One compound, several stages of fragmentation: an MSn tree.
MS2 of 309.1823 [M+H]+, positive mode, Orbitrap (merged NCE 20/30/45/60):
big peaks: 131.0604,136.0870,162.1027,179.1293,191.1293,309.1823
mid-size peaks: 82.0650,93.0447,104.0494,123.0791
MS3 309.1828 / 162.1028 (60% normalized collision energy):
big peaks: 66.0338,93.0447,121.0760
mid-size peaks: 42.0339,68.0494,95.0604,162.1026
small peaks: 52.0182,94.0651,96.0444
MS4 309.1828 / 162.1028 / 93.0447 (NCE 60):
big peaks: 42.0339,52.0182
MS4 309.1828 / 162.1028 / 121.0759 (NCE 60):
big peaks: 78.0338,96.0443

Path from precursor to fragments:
C17H21N6+, minus C8H9N3 gives C9H12N3+, minus C4H7N gives C5H5N2+
C17H21N6+, minus C8H9N3 gives C9H12N3+, minus C2H3N gives C7H9N2+
What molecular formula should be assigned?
C17H20N6
Structure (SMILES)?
c1ccc2nc(CN3CCN(c4ccnc(C)n4)CC3)[nH]c2c1
